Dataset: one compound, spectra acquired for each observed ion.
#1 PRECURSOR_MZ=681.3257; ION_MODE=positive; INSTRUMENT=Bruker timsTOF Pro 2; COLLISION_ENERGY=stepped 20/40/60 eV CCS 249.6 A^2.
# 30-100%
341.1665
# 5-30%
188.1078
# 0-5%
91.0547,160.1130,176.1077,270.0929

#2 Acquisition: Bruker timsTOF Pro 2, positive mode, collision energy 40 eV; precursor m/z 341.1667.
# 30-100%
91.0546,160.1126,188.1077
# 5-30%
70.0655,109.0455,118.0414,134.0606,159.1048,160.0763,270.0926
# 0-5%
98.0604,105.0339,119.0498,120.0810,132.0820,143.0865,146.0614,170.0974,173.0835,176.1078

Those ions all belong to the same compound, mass 340.1592 from 681.3257 as [2M+H]+, 340.1594 from 341.1667 as [M+H]+.
formula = C20H21FN2O2
fragments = from the [M+H]+ precursor, 270.0926 C16H13FNO2+, 160.1126 C11H14N+, 134.0606 C8H8NO+, 118.0414 C8H6O+, 91.0546 C7H7+
name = 2-(2-fluorophenyl)-N-{[4-(pyrrolidine-1-carbonyl)phenyl]methyl}acetamide
smiles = O=C(Cc1ccccc1F)NCc1ccc(C(=O)N2CCCC2)cc1
